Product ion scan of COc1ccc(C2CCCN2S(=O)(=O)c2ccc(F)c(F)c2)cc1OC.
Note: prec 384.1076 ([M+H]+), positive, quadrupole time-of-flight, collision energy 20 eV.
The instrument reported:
mz <- c(160.0888, 191.1072, 246.0399)
intensity <- c(4, 100, 23)
